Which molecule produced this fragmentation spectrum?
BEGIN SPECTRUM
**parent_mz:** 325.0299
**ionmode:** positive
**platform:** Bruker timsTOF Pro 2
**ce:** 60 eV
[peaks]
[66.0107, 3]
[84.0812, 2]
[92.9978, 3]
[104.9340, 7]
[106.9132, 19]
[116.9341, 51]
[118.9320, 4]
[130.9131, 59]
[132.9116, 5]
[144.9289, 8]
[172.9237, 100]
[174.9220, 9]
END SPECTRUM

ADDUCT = [M+H]+
DIAGNOSTIC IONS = 84.0812 = tetrahydropyridinium (piperidine type)
FORMULA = C12H13BrN4O2
SMILES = O=C(c1ccoc1Br)N1CCCCC1c1nc[nH]n1
NAME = 1-(2-bromofuran-3-carbonyl)-2-(1H-1,2,4-triazol-3-yl)piperidine
